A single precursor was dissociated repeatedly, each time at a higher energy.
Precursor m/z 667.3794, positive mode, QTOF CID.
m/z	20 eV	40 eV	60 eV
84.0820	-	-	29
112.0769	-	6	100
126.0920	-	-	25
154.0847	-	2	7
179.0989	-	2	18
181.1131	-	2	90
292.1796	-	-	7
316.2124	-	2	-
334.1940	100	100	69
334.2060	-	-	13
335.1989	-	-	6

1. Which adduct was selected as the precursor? [2M+H]+
2. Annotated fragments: 181.1131 C10H14FN2+; 126.0920 C7H12NO+; 112.0769 C6H10NO+; 84.0820 C5H10N+
3. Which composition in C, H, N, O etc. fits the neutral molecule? C18H24FN3O2
4. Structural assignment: CC(=O)N1CCC(C(=O)N2CCN(c3ccccc3F)CC2)CC1
5. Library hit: 1-{4-[4-(2-fluorophenyl)piperazine-1-carbonyl]piperidin-1-yl}ethan-1-one
